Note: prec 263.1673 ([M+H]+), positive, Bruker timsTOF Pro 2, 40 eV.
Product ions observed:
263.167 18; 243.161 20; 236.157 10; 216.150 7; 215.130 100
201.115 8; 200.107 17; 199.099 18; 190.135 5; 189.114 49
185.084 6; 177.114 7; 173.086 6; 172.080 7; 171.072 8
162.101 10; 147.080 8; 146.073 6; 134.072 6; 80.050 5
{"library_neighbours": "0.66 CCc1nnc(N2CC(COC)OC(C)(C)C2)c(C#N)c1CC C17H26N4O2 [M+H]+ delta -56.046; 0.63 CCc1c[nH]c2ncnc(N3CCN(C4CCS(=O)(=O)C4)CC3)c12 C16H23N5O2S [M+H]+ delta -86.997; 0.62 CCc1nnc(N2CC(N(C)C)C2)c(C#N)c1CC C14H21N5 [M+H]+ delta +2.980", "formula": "C14H19FN4", "name": "5,6-diethyl-3-(3-fluoropiperidin-1-yl)pyridazine-4-carbonitrile", "smiles": "CCc1nnc(N2CCCC(F)C2)c(C#N)c1CC"}
